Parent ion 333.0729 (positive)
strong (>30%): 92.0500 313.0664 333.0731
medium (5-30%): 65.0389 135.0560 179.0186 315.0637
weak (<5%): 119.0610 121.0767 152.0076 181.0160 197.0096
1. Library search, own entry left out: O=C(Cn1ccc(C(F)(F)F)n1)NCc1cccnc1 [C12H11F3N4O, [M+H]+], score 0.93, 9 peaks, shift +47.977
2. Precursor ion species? [M+H]+
3. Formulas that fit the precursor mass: C8H18ClFN6OS2 (0.0 ppm), C13H12ClF3N4O (+1.4 ppm), C9H13F4N4O3P (-1.6 ppm); 96 CHNOPSFCl formulas within 10 ppm
4. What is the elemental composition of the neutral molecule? C13H12ClF3N4O
5. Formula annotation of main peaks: 313.0664 C13H12ClF2N4O+; 197.0096 C6H5ClF3N2+; 179.0186 C6H6ClF2N2+; 135.0560 C7H7N2O+; 92.0500 C6H6N+
6. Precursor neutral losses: FH (hydrogen fluoride) to 313.0664
7. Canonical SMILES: Cc1c(Cl)c(C(F)(F)F)nn1CC(=O)NCc1cccnc1
8. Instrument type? Bruker timsTOF Pro 2
9. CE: stepped 20/40/60 eV
10. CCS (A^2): 166.9
